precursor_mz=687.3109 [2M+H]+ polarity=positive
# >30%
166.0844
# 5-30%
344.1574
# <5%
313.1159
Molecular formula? C16H20F3N3O2. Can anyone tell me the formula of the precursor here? C32H41F6N6O4+. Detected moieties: amide, tertiary amine, benzene ring, piperidine, trifluoromethyl. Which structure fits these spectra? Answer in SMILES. CNC(=O)c1cccc(NC(=O)CN2CCCC(C(F)(F)F)C2)c1. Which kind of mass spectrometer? Bruker timsTOF Pro 2. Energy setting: 60 eV. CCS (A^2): 249.5.
